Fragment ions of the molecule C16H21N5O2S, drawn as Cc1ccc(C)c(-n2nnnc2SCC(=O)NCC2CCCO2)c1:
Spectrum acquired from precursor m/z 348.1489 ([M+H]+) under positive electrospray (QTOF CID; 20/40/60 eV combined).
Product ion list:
{"mz": [85.065, 102.038, 121.065, 147.092, 174.059, 177.049, 191.064, 219.059], "rel_int": [1000, 279, 374, 416, 920, 280, 281, 271], "ann": ["C5H9O+", "C4H8NS+", "", "", "C7H12NO2S+", "", "", ""]}
